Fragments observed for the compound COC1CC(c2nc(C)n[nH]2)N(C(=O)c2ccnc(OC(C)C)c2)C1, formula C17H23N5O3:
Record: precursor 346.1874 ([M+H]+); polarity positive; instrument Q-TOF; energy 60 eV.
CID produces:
# > 30 %
94.029 [C5H4NO+], 122.024 [C6H4NO2+], 134.072 [C7H8N3+]
# 5–30 %
78.035 [C5H4N+], 93.045 [C5H5N2+], 145.041 [C8H5N2O+]
# ≤ 5 %
117.045 [C7H5N2+], 110.072 [C5H8N3+]
Ion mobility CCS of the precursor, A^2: 190.1
